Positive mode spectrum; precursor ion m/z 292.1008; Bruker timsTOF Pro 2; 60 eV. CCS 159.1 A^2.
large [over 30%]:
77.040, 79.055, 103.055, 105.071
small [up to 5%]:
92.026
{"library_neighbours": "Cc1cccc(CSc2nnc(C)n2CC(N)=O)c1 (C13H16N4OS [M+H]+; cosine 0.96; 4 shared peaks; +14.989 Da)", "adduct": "[M+H]+", "formula": "C15H17NO3S", "diagnostic_ions": "77.040 = phenyl", "rdbe": "8", "smiles": "COc1ccccc1S(=O)(=O)NCCc1ccccc1"}
